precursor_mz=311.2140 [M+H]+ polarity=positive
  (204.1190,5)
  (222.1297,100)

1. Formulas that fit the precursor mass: C14H28F2N2O3 (-0.2 ppm), C15H32FO3P (-1.9 ppm), C16H32ClFO2 (-2.5 ppm), C17H27FN2O2 (+3.4 ppm), C10H24F2N8O (+8.4 ppm); 16 CHNOPSFCl formulas within 10 ppm
2. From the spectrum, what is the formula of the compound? C17H27FN2O2
3. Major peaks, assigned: 222.1297 C13H17FNO+, 204.1190 C13H15FN+
4. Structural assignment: CCC(CO)NC(C)c1cc(F)ccc1N1CCC(O)CC1
5. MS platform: Bruker timsTOF Pro 2
6. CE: 20 eV
7. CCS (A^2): 173.2
